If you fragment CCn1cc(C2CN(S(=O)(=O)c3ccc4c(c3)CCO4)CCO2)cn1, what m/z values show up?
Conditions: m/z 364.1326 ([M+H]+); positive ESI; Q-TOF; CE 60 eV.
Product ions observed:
**ABUNDANT [>30%]** 119.050 [C8H7O+], 91.055 [C7H7+], 135.045, 150.103 [C8H12N3+]
**LESS ABUNDANT [5-30%]** 125.072 [C6H9N2O+], 123.092 [C7H11N2+], 109.076 [C6H9N2+], 95.061 [C5H7N2+]
Collision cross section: 186.7
